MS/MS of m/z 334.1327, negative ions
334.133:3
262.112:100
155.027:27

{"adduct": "[M-H]-", "formula": "C17H22ClN3O2", "fragments": "262.112 C14H17ClN3-; 155.027 C8H8ClO-", "rdbe": "8", "groups": "amide, benzene ring, pyrazole, aryl chloride", "smiles": "Cc1cc(OC(C)C(=O)Nc2c(C)nn(C)c2C)cc(C)c1Cl", "instrument": "Bruker timsTOF Pro 2", "collision_energy": "20 eV", "ccs": "185.3"}
